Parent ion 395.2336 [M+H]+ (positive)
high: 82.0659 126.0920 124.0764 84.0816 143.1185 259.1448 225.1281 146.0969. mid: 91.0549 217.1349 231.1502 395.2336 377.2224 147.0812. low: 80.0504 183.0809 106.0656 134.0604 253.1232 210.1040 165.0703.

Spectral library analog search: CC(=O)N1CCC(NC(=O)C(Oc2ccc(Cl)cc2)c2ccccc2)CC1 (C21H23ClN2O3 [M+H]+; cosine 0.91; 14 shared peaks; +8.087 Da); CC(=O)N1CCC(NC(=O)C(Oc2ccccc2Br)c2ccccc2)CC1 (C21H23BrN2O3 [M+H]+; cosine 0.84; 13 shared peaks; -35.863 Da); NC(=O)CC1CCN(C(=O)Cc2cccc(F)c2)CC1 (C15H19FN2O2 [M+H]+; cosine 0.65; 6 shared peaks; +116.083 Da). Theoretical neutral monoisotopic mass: 394.2256. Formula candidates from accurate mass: C24H30N2O3 (+1.7 ppm), C19H31ClN6O (+3.9 ppm), C21H34N2O3S (-6.8 ppm); 54 CHNOPSFCl formulas within 10 ppm. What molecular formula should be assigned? C24H30N2O3. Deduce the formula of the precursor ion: C24H31N2O3+. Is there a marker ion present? 91.0549 = benzyl/tropylium; 84.0816 = tetrahydropyridinium (piperidine type). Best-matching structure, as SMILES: C1CC(NC(=O)C(Oc2cccc(C(C)C)c2)c2ccccc2)CCN1C(C)=O. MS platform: Bruker timsTOF Pro 2. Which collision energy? 20/40/60 eV combined. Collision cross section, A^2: 199.3.
